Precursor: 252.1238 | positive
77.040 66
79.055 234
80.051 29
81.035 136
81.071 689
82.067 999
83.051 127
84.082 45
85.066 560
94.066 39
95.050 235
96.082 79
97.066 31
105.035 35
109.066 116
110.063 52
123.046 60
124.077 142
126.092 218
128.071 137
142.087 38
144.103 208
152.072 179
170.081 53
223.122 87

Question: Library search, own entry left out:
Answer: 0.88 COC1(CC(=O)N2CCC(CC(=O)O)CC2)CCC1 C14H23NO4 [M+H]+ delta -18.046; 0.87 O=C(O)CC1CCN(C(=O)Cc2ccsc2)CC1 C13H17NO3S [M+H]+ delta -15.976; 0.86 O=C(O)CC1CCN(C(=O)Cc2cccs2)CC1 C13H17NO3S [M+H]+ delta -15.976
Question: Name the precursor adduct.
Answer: [M+H]+
Question: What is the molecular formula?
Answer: C13H17NO4
Question: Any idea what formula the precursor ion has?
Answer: C13H18NO4+
Question: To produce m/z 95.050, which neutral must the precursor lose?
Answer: C7H11NO3
Question: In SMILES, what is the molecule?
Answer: C(=O)(Cc1ccoc1)N1CCC(CC(=O)O)CC1
Question: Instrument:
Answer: Bruker timsTOF Pro 2
Question: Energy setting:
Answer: 40 eV
Question: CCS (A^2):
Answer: 156.9
